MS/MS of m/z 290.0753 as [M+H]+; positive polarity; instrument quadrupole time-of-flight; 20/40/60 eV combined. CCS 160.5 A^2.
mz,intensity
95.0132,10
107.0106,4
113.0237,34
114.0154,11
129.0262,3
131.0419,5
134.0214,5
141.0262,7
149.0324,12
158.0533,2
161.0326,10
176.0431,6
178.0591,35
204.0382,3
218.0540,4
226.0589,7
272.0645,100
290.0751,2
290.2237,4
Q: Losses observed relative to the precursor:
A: H2O (water) to 272.0645
Q: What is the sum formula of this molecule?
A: C11H10F3N3O3
Q: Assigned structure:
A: O=C(O)C1CC1C(=O)NCc1nccc(C(F)(F)F)n1
Q: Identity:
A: 2-({[4-(trifluoromethyl)pyrimidin-2-yl]methyl}carbamoyl)cyclopropane-1-carboxylic acid
